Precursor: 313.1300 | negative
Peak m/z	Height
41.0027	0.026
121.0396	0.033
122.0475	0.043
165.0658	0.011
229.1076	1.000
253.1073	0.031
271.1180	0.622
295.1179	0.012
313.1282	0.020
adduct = [M-H]-
neutral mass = 314.1379
formula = C16H18N4O3
fragments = 271.1180 C14H15N4O2-, 253.1073 C14H13N4O-, 229.1076 C12H13N4O-, 122.0475 C6H6N2O-, 121.0396 C6H5N2O-
neutral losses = C2H2O (ketene) to 271.1180
smiles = CC(=O)Nc1ccc(Oc2ccc(NC(C)=O)c(N)c2)cc1N
name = N-{4-[4-(acetylamino)-3-aminophenoxy]-2-aminophenyl}acetamide
instrument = Orbitrap ID-X
collision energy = NCE 30%
